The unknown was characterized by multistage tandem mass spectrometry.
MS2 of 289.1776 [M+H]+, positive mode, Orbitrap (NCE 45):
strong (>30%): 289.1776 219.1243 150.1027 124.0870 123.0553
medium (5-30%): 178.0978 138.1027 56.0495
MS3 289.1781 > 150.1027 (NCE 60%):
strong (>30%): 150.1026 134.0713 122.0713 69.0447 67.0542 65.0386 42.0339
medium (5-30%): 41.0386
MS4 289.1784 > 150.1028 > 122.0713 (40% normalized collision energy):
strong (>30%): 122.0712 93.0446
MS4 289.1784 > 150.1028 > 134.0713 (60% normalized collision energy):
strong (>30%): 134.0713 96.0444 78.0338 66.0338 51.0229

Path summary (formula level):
C14H21N6O+ -(C6H9N3O)-> C8H12N3+ -(C2H4)-> C6H8N3+
C14H21N6O+ -(C6H9N3O)-> C8H12N3+ -(CH4)-> C7H8N3+
FORMULA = C14H20N6O
SMILES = COc1nc(C)cc(N2CCC(c3nncn3C)CC2)n1
